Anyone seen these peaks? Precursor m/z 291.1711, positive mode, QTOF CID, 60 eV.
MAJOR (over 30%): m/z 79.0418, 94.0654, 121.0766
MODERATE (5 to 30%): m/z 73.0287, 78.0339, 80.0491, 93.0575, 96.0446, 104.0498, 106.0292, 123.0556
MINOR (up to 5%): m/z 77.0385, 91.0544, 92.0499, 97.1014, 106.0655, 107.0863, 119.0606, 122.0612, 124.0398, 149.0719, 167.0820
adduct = [M+H]+
formula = C16H22N2O3
smiles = CC1CCCC(C(=O)OCCNC(=O)c2ccncc2)C1
